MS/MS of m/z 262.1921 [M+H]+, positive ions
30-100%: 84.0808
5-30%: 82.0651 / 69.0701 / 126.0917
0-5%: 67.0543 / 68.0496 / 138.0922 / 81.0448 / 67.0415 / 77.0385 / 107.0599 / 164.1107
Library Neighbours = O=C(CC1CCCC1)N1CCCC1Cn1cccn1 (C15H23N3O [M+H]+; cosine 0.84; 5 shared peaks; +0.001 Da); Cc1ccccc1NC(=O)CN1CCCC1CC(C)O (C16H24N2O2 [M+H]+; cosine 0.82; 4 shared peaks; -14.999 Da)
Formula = C15H23N3O
Groups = amide; pyrrolidine; pyrazole
Smiles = CC(CC(=O)N1CCCC1Cn1cccn1)C1CC1
Instrument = Bruker timsTOF Pro 2
Collision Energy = 60 eV
Ccs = 161.1
